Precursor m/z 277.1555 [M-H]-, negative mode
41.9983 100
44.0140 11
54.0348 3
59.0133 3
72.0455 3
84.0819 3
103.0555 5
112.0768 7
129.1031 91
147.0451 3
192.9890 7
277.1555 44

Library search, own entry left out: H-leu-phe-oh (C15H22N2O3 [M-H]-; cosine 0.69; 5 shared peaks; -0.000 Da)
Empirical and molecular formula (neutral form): C15H22N2O3
Which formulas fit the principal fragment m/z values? 129.1031 C6H13N2O-, 112.0768 C6H10NO-, 103.0555 C8H7-, 44.0140 CH2NO-, 41.9983 CNO-
Present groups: carboxylic acid, amide, primary amine, benzene ring
Structure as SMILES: CCC(N)(CC)C(=O)NC(CC(=O)O)c1ccccc1
Which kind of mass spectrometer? Orbitrap ID-X, MSn scans merged into one pseudo-MS2
Which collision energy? NCE 20/30/40/60 merged
